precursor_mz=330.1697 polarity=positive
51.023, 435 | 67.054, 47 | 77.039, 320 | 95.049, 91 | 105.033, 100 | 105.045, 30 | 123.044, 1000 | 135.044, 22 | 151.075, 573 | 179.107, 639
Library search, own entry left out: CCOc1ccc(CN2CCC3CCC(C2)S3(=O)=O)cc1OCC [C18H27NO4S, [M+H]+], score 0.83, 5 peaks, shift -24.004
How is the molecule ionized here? [M+H]+
Candidate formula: C19H23NO4
Label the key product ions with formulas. 179.107 C11H15O2+, 151.075 C9H11O2+, 123.044 C7H7O2+
Contained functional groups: secondary amine, benzene ring
Identify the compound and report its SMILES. c1(CNCc2ccc3c(c2)OCO3)ccc(OCC)c(OCC)c1
Exam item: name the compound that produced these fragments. 1-(1,3-benzodioxol-5-yl)-N-(3,4-diethoxybenzyl)methanamine
Instrument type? Orbitrap ID-X, MSn scans merged into one pseudo-MS2
Energy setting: NCE 15/20/40/60 merged
